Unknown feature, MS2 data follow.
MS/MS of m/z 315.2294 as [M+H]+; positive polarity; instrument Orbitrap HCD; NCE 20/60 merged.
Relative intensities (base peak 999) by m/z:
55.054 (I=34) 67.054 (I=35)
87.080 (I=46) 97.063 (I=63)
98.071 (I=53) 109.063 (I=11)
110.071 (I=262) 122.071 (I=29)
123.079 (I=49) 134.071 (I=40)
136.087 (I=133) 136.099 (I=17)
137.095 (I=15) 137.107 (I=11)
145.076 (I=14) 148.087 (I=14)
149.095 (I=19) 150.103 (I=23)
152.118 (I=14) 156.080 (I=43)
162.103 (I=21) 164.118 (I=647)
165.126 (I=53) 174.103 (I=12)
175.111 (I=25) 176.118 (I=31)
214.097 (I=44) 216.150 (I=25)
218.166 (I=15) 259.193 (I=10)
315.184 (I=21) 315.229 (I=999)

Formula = C17H26N6
Rdbe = 8
Smiles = CC(C)Cc1cc(N2CCC(Cc3nncn3C)CC2)ncn1
